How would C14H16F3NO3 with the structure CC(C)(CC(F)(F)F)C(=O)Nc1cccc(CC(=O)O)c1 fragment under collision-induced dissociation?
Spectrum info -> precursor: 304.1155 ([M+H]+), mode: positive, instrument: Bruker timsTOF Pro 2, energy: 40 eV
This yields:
258.110	999	C13H15F3NO+
125.058	551	C5H8F3+
106.065	137	C7H8N+
107.050	91	C7H7O+
79.055	73	C6H7+
105.055	64
91.054	38	C7H7+
85.046	33	C5H6F+
134.060	31	C8H8NO+
133.052	31	C8H7NO+
175.099	30	C11H13NO+
77.039	29
174.092	25	C11H12NO+
